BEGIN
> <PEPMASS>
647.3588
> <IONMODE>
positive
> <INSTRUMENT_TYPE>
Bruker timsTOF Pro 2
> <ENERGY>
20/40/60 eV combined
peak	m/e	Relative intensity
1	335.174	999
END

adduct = [2M+Na]+
neutral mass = 312.1838
formula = C19H24N2O2
fragments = 335.174 C19H24N2NaO2+
